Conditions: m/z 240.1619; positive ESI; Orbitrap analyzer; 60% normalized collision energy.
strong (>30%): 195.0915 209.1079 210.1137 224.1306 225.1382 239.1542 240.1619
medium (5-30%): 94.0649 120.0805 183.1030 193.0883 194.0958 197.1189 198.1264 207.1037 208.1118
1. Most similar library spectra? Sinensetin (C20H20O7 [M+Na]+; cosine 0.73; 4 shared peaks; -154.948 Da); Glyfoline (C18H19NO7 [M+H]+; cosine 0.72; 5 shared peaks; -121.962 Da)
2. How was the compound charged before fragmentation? [M]+
3. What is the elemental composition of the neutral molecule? C16H20N2
4. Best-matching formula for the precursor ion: C16H20N2+
5. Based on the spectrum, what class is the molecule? Benzene and substituted derivatives / Biphenyls and derivatives
6. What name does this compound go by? 3,3',5,5'-Tetramethylbenzidine
7. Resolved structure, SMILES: Cc1cc(-c2cc(C)c(N)c(C)c2)cc(C)c1N
